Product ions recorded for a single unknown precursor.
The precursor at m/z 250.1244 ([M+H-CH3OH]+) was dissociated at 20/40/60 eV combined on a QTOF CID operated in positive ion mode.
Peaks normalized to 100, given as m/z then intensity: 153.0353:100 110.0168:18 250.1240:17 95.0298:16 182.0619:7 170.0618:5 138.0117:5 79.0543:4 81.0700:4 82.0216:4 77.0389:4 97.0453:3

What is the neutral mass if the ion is [M+H-CH3OH]+? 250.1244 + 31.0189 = 281.1433 Da.
Mass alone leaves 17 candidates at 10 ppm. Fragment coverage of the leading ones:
C8H20FN7OS -0.2 ppm, 97%
C15H20FNO3 +2.2 ppm, 100%
C9H21FN5O2P +5.9 ppm, 97%
Formula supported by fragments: C15H20FNO3, +2.2 ppm, RDBE 6.
What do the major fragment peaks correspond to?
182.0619 C9H9FNO2+, loss of C5H8
170.0618 C8H9FNO2+, loss of C6H8
153.0353 C8H6FO2+, loss of C6H11N
138.0117 C7H3FO2+, loss of C7H14N
110.0168 C6H3FO+, loss of C8H14NO
95.0298 C6H4F+, loss of C8H13NO2
79.0543 C6H7+, loss of C8H10FNO2
Which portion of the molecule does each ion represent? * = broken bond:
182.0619 *CNC(=O)c1cc(F)ccc1OC
170.0618 *NC(=O)c1cc(F)ccc1OC
153.0353 *C(=O)c1cc(F)ccc1OC
138.0117 *Oc1ccc(F)cc1C(*)=O
This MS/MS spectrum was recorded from COCC1(CCNC(=O)c2cc(F)ccc2OC)CC1, which has the formula C15H20FNO3.
